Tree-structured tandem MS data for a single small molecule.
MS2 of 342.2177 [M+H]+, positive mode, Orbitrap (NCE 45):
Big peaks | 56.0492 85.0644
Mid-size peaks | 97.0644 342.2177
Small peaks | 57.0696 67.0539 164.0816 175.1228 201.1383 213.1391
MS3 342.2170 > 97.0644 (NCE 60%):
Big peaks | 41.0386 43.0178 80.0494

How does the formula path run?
C20H28N3O2+ -(C14H19N3O)-> C6H9O+
formula	C20H27N3O2
name	2-tert-butyl-1-[1-(oxane-2-carbonyl)azetidin-3-yl]-1H-1,3-benzodiazole
smiles	CC(C)(C)c1nc2ccccc2n1C1CN(C(=O)C2CCCCO2)C1
